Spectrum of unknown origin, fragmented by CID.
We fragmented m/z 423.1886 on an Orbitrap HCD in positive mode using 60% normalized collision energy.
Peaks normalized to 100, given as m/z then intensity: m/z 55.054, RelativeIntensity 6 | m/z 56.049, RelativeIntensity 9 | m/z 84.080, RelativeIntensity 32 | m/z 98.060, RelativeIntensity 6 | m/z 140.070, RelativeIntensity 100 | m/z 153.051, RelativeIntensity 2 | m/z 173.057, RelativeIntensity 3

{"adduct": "[M+H]+", "formula": "C22H25F3N2O3", "smiles": "Cc1cc(OC2CCN(C(=O)CCc3ccc(C(F)(F)F)cc3)CC2)cc(=O)n1C"}
